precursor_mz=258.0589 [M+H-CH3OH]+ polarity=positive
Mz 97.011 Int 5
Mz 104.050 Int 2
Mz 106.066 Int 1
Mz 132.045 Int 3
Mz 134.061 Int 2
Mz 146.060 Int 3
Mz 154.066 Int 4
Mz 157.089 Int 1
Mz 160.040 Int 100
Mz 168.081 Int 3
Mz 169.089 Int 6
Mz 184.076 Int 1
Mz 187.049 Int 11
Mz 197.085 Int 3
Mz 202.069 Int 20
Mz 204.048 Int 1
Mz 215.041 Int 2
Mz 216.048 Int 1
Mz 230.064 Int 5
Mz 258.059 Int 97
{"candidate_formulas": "C15H15NO3S (+2.0 ppm), C13H17F2NS2 (+2.7 ppm), C10H16ClN5OS (+4.9 ppm), C13H12FN5S (-6.6 ppm), C7H20ClN5OS2 (-6.7 ppm); 36 CHNOPSFCl formulas within 10 ppm", "formula": "C15H15NO3S", "precursor_ion": "C14H12NO2S+", "groups": "ester, amide, methoxy, benzene ring, thiophene", "smiles": "COC(=O)c1ccc(C)c(NC(=O)Cc2ccsc2)c1", "instrument": "Bruker timsTOF Pro 2", "collision_energy": "20 eV", "ccs": "154.6"}
